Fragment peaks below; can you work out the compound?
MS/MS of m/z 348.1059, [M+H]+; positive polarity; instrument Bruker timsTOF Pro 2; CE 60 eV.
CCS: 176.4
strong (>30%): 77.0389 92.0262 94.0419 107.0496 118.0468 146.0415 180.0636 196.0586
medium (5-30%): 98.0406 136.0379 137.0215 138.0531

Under [M+H]+, neutral M equals 348.1059 - 1.0073 = 347.0986 Da.
Exam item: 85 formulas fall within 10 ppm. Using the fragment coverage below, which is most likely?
C10H14FN7O6 -1.0 ppm, 100%
C15H16F3NO5 +1.6 ppm, 100%
C16H12F3N5O -2.2 ppm, 100%
C13H18F5NO2S +2.3 ppm, 100%
C8H14ClF4N9 -3.0 ppm, 100%
Fragment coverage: C15H16F3NO5 equals C10H14FN7O6. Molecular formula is C15H16F3NO5 (+1.6 ppm, RDBE 7).
Formulas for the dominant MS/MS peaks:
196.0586 C7H9F3NO2+, loss of C8H8O3
180.0636 C7H9F3NO+, loss of C8H8O4
146.0415 C6H6F2NO+, loss of C9H11FO4
92.0262 C6H4O+, loss of C9H13F3NO4
77.0389 C6H5+, loss of C9H12F3NO5; phenyl
Matched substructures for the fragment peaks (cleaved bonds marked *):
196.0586 *OCC(=O)N1CCC(*)(C(F)(F)F)C1
180.0636 *CC(=O)N1CCC(*)(C(F)(F)F)C1
77.0389 *c1cccc(*)c1
Confirmed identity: 1-[2-(3-methoxyphenoxy)acetyl]-3-(trifluoromethyl)pyrrolidine-3-carboxylic acid, C15H16F3NO5, COc1cccc(OCC(=O)N2CCC(C(=O)O)(C(F)(F)F)C2)c1
